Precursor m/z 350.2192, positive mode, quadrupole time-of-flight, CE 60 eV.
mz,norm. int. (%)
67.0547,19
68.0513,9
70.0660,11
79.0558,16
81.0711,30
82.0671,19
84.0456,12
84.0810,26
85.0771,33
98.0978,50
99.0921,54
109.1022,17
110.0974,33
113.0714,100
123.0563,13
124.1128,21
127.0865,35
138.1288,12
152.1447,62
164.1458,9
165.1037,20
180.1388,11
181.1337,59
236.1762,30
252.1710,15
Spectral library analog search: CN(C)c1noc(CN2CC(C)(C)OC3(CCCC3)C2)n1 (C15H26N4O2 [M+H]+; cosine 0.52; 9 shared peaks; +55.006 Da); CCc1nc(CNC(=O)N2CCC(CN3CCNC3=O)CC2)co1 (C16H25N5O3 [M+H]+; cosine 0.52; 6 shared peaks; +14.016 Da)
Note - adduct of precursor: [M+H]+
Chemical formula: C17H27N5O3
Compound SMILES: Cc1nonc1CC(=O)NC1CCN(C2CCNC2=O)CC(C)(C)C1
Proposed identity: N-[6,6-dimethyl-1-(2-oxopyrrolidin-3-yl)azepan-4-yl]-2-(4-methyl-1,2,5-oxadiazol-3-yl)acetamide
